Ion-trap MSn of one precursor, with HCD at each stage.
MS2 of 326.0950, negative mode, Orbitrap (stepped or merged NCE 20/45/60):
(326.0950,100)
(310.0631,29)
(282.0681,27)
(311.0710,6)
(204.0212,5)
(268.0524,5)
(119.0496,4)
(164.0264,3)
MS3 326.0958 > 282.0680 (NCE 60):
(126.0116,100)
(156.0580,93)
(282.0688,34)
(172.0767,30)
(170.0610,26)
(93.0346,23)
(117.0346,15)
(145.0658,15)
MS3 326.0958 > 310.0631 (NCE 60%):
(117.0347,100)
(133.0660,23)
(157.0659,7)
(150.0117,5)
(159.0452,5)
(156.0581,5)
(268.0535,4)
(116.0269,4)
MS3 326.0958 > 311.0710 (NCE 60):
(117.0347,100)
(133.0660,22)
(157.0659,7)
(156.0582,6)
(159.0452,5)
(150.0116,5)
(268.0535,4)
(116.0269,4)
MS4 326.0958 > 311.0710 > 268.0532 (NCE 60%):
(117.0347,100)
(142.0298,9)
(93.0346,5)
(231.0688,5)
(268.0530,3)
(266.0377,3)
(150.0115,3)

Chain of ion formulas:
C19H17ClNO2- -(C2H4O)-> C17H13ClNO-
C19H17ClNO2- -(CH4)-> C18H13ClNO2-
C19H17ClNO2- -(CH3)-> C18H14ClNO2- -(C2H3O)-> C16H11ClNO-
adduct: [M-H]-
formula: C19H18ClNO2
smiles: COc1ccc(C2CC(=O)C=C(Nc3ccc(Cl)cc3)C2)cc1
